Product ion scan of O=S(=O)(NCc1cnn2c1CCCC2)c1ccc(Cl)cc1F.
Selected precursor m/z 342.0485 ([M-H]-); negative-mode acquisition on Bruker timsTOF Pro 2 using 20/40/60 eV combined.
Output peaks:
m/z: 77.966; 108.986; 111.002; 128.993; 144.002; 174.962; 187.958; 207.964; 294.010; 322.043; 342.049
Height: 209; 35; 75; 21; 59; 170; 416; 1000; 123; 551; 593
ann: NO2S-; C6H2Cl-; -; -; -; C6H4ClO2S-; C6H3ClNO2S-; C6H4ClFNO2S-; C12H9ClN3O2S-; C14H13ClN3O2S-; C14H14ClFN3O2S-
